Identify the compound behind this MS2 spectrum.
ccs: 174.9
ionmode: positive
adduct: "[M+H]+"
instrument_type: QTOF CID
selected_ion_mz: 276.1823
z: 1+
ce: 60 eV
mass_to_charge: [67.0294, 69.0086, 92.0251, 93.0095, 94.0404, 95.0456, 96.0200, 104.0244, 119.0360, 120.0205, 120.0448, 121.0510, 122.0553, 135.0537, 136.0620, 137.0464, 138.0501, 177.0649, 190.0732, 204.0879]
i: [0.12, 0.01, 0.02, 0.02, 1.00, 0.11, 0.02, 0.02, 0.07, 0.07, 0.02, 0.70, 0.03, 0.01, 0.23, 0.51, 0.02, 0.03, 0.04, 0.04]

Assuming [M+H]+, what neutral mass results? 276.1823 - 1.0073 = 275.1750 Da.
Of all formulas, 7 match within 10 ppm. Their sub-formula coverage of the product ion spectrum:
C14H21N5O +1.5 ppm, 95%
C11H22FN5O2 -2.7 ppm, 7%
C14H29NS2 +3.2 ppm, 20%
C12H26N3O2P -4.5 ppm, 6%
C13H25NO5 +6.4 ppm, 34%
m/z 67.0294 -> C3H3N2+ (from C14H21N5O); no match within C13H25NO5.
Selected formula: C14H21N5O (error +1.5 ppm, RDBE 7).
Top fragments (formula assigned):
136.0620 C5H6N5+, loss of C9H16O
121.0510 C5H5N4+, loss of C9H17NO
119.0360 C5H3N4+, loss of C9H19NO
94.0404 C4H4N3+, loss of C10H18N2O
67.0294 C3H3N2+, loss of C11H19N3O
For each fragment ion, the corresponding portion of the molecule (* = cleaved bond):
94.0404 *c1nccc(N)n1
It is 2-[5-(2-ethyl-3,3-dimethylbutyl)-1,2,4-oxadiazol-3-yl]pyrimidin-4-amine, C14H21N5O; SMILES string c1(-c2nccc(N)n2)noc(CC(CC)C(C)(C)C)n1.
